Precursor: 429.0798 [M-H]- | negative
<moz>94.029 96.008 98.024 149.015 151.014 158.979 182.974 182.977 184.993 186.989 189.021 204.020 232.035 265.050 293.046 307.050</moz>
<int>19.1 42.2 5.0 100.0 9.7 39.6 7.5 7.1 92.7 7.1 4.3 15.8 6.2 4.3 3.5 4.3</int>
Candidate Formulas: C10H16F6N6O4S (+3.0 ppm), C17H17ClF2N4O5 (+3.5 ppm), C22H20Cl2N2O3 (+4.6 ppm), C15H13F3N6O6 (+5.1 ppm), C13H23F4O7PS (+7.6 ppm); 312 CHNOPSFCl formulas within 10 ppm
Formula: C22H20Cl2N2O3
Fragments: 158.979 C7H5Cl2-, 98.024 C4H4NO2-, 94.029 C5H4NO-
Smiles: COC(=O)C(Cc1c[nH]c2ccccc12)NC(=O)C1CC1c1ccc(Cl)cc1Cl
Instrument: Bruker timsTOF Pro 2
Collision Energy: 60 eV
Ccs: 198.2
